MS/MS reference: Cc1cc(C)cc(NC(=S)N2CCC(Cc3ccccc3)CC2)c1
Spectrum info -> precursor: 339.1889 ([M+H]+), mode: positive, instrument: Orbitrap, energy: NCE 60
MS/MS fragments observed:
|peak|peak_mz|rel_int|annotation|
|:-:|:-:|:-:|:-:|
|1|91.0539|1.00|C7H7+|
|2|117.0696|0.40|C9H9+|
|3|176.1434|0.35|C12H18N+|
|4|135.0258|0.23|C8H7S+|
|5|164.0528|0.12|C9H10NS+|
|6|105.0696|0.12|C8H9+|
|7|131.0853|0.09|C10H11+|
|8|130.0772|0.08|C10H10+|
|9|163.0573|0.06||
|10|137.0417|0.04||
|11|81.0696|0.04|C6H9+|
|12|129.0694|0.03|C10H9+|
|13|79.0540|0.02|C6H7+|
|14|106.0773|0.02|C8H10+|
|15|133.0757|0.02||
